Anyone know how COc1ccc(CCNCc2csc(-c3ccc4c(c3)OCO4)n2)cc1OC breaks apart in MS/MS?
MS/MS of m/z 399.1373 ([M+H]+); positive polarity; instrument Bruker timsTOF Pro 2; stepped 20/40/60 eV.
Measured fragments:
+++, >30%	218.0280	399.1388
++, 5-30%	148.0401	150.0685	165.0918	382.1119
+, <5%	70.9955	134.0731	188.0176
